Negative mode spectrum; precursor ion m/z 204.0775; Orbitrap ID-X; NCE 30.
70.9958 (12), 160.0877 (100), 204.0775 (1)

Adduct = [M-H]-
Candidate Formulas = C10H11N3O2 (-1.7 ppm), C5H12ClN7 (+2.5 ppm), C5H11F4N3O (+4.6 ppm)
Formula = C10H11N3O2
Precursor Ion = C10H10N3O2-
Fragments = 160.0877 C9H10N3-
